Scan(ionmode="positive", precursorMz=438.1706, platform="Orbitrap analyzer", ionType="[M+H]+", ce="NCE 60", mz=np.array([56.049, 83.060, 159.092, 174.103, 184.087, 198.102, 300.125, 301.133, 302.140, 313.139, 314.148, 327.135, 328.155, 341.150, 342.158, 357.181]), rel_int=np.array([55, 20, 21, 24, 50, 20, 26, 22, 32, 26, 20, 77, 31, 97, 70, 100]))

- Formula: C21H23N7O2S
- SMILES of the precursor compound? c1(C)c2ccc(N(C)c3ccnc(Nc4ccc(C)c(S(N)(=O)=O)c4)n3)cc2nn1C
- Assigned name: Pazopanib
